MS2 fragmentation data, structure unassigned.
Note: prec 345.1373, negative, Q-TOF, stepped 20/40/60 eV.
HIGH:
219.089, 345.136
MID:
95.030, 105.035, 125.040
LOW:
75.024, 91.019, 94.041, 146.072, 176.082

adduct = [M-H]-
formula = C17H19FN4O3
smiles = O(C)c1cccc(C(=O)NC2CCOCC2Nc2ccncn2)c1F
